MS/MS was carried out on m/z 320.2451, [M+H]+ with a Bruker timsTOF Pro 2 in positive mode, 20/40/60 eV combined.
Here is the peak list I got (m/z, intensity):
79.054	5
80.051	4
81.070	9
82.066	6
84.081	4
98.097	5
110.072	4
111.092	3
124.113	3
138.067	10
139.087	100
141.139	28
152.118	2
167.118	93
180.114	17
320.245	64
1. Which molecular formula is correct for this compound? C17H29N5O
2. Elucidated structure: Cc1nn(C(C)C)c(C)c1NC(=O)N1C2CCC1CN(C)CC2
3. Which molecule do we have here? (1R)-N-[3,5-dimethyl-1-(propan-2-yl)-1H-pyrazol-4-yl]-3-methyl-3,9-diazabicyclo[4.2.1]nonane-9-carboxamide
